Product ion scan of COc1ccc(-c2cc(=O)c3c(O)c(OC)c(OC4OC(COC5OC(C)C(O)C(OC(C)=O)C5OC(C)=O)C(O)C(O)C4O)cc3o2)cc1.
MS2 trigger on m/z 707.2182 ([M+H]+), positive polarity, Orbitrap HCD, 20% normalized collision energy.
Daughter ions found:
above 30% of base peak at m/z 315.087 [C17H15O6+],171.066 [C8H11O4+].
below 5% at m/z 85.028 [C4H5O2+],111.044 [C6H7O2+],231.087 [C10H15O6+],477.139 [C23H25O11+].
